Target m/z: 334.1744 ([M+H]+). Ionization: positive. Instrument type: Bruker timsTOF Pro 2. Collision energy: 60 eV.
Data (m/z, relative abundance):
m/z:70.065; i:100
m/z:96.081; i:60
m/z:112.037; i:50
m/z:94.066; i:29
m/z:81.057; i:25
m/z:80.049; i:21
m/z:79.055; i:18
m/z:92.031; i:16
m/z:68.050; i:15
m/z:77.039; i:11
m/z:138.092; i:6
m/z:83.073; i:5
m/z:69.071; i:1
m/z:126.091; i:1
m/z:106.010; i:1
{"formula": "C15H22F3N3O2", "smiles": "CC(C)(C)c1cnc(CN2CCCC2C(=O)NCC(F)(F)F)o1"}
